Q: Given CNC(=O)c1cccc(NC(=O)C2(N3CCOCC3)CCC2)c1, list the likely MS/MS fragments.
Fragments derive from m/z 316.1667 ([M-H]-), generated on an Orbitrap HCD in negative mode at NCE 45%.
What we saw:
Abundant (above 30% of base peak):
149.071 [C8H9N2O-] / 175.087 [C10H11N2O-]
Less abundant (5-30%):
92.050 [C6H6N-] / 175.051 [C9H7N2O2-] / 288.135 [C15H18N3O3-] / 316.166 [C17H22N3O3-]
Low abundance (below 5%):
82.066 [C5H8N-] / 118.066 [C8H8N-] / 229.098 [C13H13N2O2-] / 258.125 [C14H16N3O2-]
